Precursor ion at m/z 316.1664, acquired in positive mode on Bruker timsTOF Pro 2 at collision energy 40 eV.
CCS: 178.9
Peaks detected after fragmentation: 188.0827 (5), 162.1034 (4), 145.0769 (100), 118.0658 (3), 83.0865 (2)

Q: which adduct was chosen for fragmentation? [M+H]+
Formula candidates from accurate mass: C12H24F3N3OS (-0.3 ppm), C17H21N3O3 (+2.6 ppm), C13H25F3NO2P (+5.2 ppm), C12H19F2N7O (-8.9 ppm); 33 CHNOPSFCl formulas within 10 ppm
Identify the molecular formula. C17H21N3O3
Unsaturation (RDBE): 9
Propose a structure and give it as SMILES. Cc1ccc2[nH]c(CNC(=O)C(C(=O)O)C3CCCC3)nc2c1
